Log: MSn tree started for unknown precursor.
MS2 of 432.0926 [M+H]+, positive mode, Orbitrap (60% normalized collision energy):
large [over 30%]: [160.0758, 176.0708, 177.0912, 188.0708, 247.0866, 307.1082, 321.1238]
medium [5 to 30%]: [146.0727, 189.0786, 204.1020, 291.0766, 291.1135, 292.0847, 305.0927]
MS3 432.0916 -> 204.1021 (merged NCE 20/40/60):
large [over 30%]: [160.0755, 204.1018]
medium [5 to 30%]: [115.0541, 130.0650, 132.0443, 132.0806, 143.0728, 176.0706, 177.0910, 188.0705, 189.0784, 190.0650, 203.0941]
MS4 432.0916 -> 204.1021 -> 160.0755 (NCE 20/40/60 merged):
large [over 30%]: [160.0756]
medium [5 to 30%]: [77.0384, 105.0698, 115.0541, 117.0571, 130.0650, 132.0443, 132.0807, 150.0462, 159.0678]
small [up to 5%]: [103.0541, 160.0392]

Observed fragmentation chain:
C20H23BrN3O3+ -(C8H9BrN2O)-> C12H14NO2+ -(C2H4O)-> C10H10NO+
1. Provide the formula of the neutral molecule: C20H22BrN3O3
2. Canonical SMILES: N(C)C(=O)N1N=C(c2ccc(Br)cc2)c2cc(OC)c(OC)cc2CC1C
